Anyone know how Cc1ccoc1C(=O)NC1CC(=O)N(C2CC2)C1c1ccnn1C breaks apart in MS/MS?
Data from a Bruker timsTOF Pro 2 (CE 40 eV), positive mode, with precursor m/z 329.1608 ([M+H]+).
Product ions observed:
- above 30% of base peak: 109.0295 [C6H5O2+]
- 5-30%: 119.0612 [C7H7N2+], 121.0772 [C7H9N2+], 162.0671 [C8H8N3O+], 176.1192 [C10H14N3+], 244.1094 [C13H14N3O2+]
- below 5%: 94.0663 [C6H8N+], 95.0614 [C5H7N2+], 147.0563 [C8H7N2O+], 147.0800, 148.0875 [C8H10N3+], 204.1138 [C11H14N3O+], 216.1151 [C12H14N3O+], 272.1042 [C14H14N3O3+]
Ion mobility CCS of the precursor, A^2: 182.2
